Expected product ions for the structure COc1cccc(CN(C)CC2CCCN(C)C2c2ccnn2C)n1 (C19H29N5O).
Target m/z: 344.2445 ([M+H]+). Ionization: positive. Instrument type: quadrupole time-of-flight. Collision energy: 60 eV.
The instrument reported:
|| mass || Abund || label ||
|| 165.1027 || 4 || C9H13N2O+ ||
|| 122.0605 || 100 || C7H8NO+ ||
|| 107.0369 || 9 ||  ||
|| 94.0653 || 12 || C6H8N+ ||
|| 92.0498 || 9 || C6H6N+ ||
|| 79.0545 || 12 || C6H7+ ||
|| 79.0420 || 7 || C5H5N+ ||
|| 77.0389 || 18 || C6H5+ ||
